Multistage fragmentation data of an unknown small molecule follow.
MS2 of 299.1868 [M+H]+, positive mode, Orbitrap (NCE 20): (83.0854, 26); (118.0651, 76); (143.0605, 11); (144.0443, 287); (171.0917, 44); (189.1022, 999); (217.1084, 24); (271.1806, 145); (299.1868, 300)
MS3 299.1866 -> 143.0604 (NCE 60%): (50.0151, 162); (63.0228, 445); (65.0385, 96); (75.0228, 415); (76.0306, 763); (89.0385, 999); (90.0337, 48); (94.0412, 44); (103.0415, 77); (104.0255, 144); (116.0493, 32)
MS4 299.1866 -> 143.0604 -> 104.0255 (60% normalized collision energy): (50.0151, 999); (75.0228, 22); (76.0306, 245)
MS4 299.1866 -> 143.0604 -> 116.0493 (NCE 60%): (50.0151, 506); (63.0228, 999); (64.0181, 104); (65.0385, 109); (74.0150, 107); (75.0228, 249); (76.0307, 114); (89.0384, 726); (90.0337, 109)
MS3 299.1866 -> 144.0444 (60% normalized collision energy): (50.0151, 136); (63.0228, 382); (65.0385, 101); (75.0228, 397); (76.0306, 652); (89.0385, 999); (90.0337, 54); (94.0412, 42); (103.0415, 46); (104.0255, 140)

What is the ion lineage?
C17H23N4O+ -(C8H17N3)-> C9H6NO+
FORMULA: C17H22N4O
SMILES: C1CCCC(N(CC)C(=O)c2ccc(-n3ccnn3)cc2)C1
